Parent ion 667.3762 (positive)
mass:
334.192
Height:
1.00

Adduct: [2M+H]+
Formula: C21H23N3O
Instrument: Bruker timsTOF Pro 2
Collision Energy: 20 eV
